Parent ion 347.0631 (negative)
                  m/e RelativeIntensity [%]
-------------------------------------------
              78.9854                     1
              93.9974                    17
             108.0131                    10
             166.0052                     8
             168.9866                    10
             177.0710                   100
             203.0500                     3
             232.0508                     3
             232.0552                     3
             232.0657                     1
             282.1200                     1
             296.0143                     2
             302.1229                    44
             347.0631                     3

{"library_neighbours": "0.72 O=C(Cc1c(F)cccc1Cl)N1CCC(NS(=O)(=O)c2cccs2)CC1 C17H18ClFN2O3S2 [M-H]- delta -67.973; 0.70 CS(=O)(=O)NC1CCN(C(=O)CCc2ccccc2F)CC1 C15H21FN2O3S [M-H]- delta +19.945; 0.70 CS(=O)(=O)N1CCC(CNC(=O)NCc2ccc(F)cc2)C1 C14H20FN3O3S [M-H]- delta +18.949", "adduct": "[M-H]-", "neutral_mass": "348.0711", "candidate_formulas": "C10H16F4N4OS2 (+0.6 ppm), C11H16ClF3N2O5 (+1.1 ppm), C14H18ClFN2O3S (-2.0 ppm), C9H12F4N4O6 (+3.1 ppm), C14H13ClN6O3 (-9.7 ppm); 116 CHNOPSFCl formulas within 10 ppm", "formula": "C14H18ClFN2O3S", "fragments": "166.0052 C8H5ClNO-; 108.0131 C2H6NO2S-; 93.9974 CH4NO2S-", "rdbe": "6", "groups": "amide; sulfonamide; benzene ring; pyrrolidine; aryl fluoride; aryl chloride", "smiles": "CNS(=O)(=O)CC1CCCN1C(=O)Cc1c(F)cccc1Cl", "instrument": "Bruker timsTOF Pro 2", "collision_energy": "20 eV", "ccs": "179.9"}
